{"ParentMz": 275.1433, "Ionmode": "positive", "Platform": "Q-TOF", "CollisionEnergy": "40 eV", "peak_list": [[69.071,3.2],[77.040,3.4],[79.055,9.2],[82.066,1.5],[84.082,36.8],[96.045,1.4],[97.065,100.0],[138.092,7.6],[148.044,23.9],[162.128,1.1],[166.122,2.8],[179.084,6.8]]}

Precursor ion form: [M+H]+. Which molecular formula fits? C12H22N2O3S. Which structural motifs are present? amide; sulfonamide; piperidine. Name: 1-[(1S)-2,2-dimethylcyclopropanecarbonyl]-N-methylpiperidine-4-sulfonamide. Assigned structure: CNS(=O)(=O)C1CCN(C(=O)C2CC2(C)C)CC1.
